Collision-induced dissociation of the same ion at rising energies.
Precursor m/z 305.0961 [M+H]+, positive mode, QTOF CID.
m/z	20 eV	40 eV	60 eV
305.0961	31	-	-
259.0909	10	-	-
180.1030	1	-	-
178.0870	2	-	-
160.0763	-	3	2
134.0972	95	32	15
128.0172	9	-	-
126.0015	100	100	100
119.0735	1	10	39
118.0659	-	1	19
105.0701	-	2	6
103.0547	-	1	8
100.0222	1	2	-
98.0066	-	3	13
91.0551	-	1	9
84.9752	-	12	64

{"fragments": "134.0972 C9H12N+; 126.0015 C5H4NOS+; 119.0735 C8H9N+; 118.0659 C8H8N+; 98.0066 C4H4NS+", "formula": "C15H16N2O3S", "smiles": "Cc1nscc1C(=O)N(C)C(Cc1ccccc1)C(=O)O"}
